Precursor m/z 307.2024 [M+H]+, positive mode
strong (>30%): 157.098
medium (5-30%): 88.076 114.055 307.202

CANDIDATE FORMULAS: C10H26N8OS (+0.3 ppm), C17H26N2O3 (+2.6 ppm), C12H27ClN6O (+5.3 ppm), C17H29ClF2 (+8.3 ppm); 14 CHNOPSFCl formulas within 10 ppm
FORMULA: C17H26N2O3
SMILES: CC(C)(C)c1cccc(OCCNC(=O)N2CCOCC2)c1
NAME: N-[2-(3-tert-butylphenoxy)ethyl]morpholine-4-carboxamide
INSTRUMENT: Bruker timsTOF Pro 2
COLLISION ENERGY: 20 eV
CCS: 184.5
